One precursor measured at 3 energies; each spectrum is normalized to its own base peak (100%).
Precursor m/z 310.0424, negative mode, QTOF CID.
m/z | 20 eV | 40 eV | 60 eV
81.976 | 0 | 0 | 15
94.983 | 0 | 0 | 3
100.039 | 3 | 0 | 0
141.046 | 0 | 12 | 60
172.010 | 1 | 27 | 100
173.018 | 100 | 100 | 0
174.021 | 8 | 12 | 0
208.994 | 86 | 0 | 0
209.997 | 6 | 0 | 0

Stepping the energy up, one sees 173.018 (C9H5N2S-) lose its lead to 172.010 (C9H4N2S-).
ADDUCT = [M-H]-
FRAGMENTS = 208.994 C9H6ClN2S-, 173.018 C9H5N2S-, 172.010 C9H4N2S-
FORMULA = C13H14ClN3O2S
NAME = 1-[2-(5-chlorothiophen-2-yl)pyridin-3-yl]-3-[(2S)-1-hydroxypropan-2-yl]urea
SMILES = CC(CO)NC(=O)Nc1cccnc1-c1ccc(Cl)s1
